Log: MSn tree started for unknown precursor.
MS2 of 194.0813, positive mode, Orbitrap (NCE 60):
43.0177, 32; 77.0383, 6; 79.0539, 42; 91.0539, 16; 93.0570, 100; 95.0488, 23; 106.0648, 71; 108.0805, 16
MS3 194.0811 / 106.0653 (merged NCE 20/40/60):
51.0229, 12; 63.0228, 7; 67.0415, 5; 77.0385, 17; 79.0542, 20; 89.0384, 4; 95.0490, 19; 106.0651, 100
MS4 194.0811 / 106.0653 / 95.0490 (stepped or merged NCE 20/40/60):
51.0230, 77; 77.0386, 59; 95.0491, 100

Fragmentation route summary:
C10H12NO3+, minus C3H4O3 gives C7H8N+
Question: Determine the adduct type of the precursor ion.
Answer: [M+H]+
Question: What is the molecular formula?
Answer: C10H11NO3
Question: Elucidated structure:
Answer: CC(=O)Nc1ccc(C)c(C(=O)O)c1
Question: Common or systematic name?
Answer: 5-acetamido-2-methylbenzoic acid
